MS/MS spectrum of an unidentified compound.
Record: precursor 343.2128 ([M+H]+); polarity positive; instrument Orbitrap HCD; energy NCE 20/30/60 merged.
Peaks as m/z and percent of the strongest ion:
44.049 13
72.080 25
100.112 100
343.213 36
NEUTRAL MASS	342.2056
PRECURSOR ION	C19H27N4O2+
FRAGMENTS	100.112 C6H14N+; 72.080 C4H10N+; 44.049 C2H6N+
FORMULA	C19H26N4O2
RDBE	9
GROUPS	ester, tertiary amine, benzene ring, imidazole
SMILES	CCOC(=O)c1c(C)nc2n(CCN(CC)CC)c3ccccc3n12
NAME	ethyl 9-[2-(diethylamino)ethyl]-2-methyl-9H-imidazo[1,2-a]benzimidazole-3-carboxylate
